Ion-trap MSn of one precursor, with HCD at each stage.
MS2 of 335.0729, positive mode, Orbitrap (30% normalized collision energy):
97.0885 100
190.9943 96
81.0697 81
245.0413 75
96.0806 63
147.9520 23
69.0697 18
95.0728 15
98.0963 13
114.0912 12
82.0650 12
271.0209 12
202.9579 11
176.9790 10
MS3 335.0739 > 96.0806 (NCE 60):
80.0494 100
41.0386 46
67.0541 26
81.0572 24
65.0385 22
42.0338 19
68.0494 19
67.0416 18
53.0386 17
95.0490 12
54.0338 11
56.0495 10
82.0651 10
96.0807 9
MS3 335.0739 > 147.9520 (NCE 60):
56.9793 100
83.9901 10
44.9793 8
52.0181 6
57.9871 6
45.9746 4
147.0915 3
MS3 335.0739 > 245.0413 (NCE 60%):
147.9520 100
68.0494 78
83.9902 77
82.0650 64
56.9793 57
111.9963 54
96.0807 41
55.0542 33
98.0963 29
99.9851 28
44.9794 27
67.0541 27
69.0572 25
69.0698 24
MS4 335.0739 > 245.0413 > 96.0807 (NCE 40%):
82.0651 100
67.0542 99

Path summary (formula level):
C12H19N2O5S2+ -(C6H9NO5S2)-> C6H10N+
C12H19N2O5S2+ -(C9H17NO3)-> C3H2NO2S2+
C12H19N2O5S2+ -(C3H6O3)-> C9H13N2O2S2+ -(C3H3NO2S2)-> C6H10N+
Which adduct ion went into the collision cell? [M+H]+. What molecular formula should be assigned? C12H18N2O5S2. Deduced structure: CCOCC1CCCN(S(=O)(=O)c2csnc2C(=O)O)C1.
